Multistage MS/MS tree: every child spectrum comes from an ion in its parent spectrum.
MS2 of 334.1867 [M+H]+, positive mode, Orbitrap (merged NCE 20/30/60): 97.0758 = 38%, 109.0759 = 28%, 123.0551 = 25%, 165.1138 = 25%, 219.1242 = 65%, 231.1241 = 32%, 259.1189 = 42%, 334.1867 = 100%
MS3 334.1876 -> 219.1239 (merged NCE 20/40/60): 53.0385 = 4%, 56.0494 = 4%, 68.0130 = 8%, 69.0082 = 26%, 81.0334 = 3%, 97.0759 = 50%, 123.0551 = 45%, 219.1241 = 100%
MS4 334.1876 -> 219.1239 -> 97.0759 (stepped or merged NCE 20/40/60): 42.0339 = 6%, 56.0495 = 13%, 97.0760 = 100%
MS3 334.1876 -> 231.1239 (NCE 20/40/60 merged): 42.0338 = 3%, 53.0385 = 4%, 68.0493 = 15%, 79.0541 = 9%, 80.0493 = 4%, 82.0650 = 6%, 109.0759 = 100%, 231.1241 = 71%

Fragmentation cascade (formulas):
C16H24N5O3+ -(C5H9NO2)-> C11H15N4O+ -(C6H6N2O)-> C5H9N2+
C16H24N5O3+ -(C4H9NO2)-> C12H15N4O+
State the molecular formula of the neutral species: C16H23N5O3. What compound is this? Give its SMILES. CCc1cc(=O)n(CC(=O)NCCOC)c(-n2nc(C)cc2C)n1. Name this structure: 2-(2-(3,5-dimethyl-1H-pyrazol-1-yl)-4-ethyl-6-oxopyrimidin-1(6H)-yl)-N-(2-methoxyethyl)acetamide.
